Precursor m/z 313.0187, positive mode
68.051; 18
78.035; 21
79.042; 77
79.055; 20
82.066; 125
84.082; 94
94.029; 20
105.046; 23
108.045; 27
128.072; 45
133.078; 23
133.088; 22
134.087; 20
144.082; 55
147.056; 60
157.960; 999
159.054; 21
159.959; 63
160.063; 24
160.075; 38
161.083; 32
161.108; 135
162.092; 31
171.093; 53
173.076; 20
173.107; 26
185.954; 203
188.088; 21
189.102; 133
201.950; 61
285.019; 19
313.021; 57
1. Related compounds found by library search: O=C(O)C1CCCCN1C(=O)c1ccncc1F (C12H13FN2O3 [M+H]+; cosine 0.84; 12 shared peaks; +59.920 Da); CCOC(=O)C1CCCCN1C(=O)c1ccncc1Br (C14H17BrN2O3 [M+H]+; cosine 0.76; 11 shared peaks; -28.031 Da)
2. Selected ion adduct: [M+H]+
3. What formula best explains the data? C12H13BrN2O3
4. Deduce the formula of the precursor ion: C12H14BrN2O3+
5. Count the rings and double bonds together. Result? 7
6. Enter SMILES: O=C(O)C1CCCCN1C(=O)c1ccncc1Br
7. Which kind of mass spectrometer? Bruker timsTOF Pro 2
8. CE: 40 eV
9. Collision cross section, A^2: 161.9
